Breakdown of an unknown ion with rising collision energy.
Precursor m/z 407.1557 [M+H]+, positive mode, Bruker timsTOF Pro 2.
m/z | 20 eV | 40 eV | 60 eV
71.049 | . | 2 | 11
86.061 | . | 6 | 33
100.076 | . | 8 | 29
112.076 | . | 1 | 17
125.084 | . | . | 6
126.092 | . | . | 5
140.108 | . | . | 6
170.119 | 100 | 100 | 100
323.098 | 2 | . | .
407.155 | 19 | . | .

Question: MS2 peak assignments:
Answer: 170.119 C9H16NO2+, 112.076 C6H10NO+, 100.076 C5H10NO+, 86.061 C4H8NO+, 71.049 C4H7O+
Question: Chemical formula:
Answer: C19H23FN4O3S
Question: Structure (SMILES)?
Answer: O=C(NCc1ccc(F)cc1)c1nnc(CN2CCOC3(CCCOC3)C2)s1
